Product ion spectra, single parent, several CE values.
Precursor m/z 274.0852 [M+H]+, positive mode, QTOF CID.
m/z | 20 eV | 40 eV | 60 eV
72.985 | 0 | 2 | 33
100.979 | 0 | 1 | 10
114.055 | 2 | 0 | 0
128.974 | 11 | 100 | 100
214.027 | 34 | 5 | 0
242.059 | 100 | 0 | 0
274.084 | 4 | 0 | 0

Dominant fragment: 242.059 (C11H13ClNO3+) at low energy, 128.974 (C5H2ClO2+) at high energy.
Which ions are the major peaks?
242.059 C11H13ClNO3+, 214.027 C9H9ClNO3+, 128.974 C5H2ClO2+, 100.979 C4H2ClO+, 72.985 C3H2Cl+
Neutral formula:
C12H16ClNO4
Structure, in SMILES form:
COCCC1COCCN1C(=O)c1ccc(Cl)o1
